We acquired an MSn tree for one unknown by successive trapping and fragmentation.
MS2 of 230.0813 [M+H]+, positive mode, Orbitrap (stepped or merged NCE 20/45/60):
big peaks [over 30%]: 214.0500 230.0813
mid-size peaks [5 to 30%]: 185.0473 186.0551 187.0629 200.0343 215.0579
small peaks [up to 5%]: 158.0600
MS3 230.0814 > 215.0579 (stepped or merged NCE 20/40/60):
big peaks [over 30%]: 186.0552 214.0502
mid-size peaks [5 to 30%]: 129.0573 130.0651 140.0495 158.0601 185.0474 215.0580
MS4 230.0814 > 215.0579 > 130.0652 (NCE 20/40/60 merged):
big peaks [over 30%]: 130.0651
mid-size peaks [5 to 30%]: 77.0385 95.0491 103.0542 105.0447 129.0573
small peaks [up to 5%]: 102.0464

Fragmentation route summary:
C13H12NO3+ -(CH3)-> C12H9NO3+
FORMULA: C13H11NO3
CLASS: Furanoquinolines
SMILES: COc1ccc2nc3occc3c(OC)c2c1
NAME: Pteleine
